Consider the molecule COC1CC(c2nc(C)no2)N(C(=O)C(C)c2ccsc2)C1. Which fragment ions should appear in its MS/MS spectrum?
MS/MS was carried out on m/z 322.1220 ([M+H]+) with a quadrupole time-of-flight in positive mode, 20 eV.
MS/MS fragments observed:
{100.0761, 87.1} C5H10NO+, {111.0267, 91.6} C6H7S+, {184.1088, 100.0} C8H14N3O2+, {238.0904, 39.8} C12H16NO2S+, {322.1231, 33.7} C15H20N3O3S+
